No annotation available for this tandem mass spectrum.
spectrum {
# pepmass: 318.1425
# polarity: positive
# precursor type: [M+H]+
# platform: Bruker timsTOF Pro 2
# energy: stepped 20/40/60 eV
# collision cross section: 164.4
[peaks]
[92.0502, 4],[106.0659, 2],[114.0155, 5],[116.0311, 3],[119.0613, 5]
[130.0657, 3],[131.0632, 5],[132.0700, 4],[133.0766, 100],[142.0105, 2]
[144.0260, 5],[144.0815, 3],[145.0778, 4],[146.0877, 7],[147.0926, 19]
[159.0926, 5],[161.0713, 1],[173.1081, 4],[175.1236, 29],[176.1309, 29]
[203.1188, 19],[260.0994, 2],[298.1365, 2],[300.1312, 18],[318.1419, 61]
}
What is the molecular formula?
C17H17F2N3O
Suggested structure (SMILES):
CC1CN(C)c2ccccc2N(C(=O)c2ncc(F)cc2F)C1
